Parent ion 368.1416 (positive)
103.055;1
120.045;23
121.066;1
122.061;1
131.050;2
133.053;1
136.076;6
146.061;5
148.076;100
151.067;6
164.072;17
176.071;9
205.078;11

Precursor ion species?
[M+H]+
Monoisotopic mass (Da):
367.1332
Formulas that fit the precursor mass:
C18H23FNO4P (-1.5 ppm), C20H18FN3O3 (+3.0 ppm), C13H21N9S2 (-4.9 ppm), C12H25F3NO6P (-7.7 ppm); 90 CHNOPSFCl formulas within 10 ppm
Provide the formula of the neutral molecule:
C20H18FN3O3
Which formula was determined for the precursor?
C20H19FN3O3+
Deduced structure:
O=C1C(C)Oc2ccccc2N1CCc1nc(-c2ccc(C)c(F)c2)no1
Record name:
4-{2-[3-(3-fluoro-4-methylphenyl)-1,2,4-oxadiazol-5-yl]ethyl}-2-methyl-3,4-dihydro-2H-1,4-benzoxazin-3-one
Instrument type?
Bruker timsTOF Pro 2
CE:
40 eV
CCS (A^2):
185.0
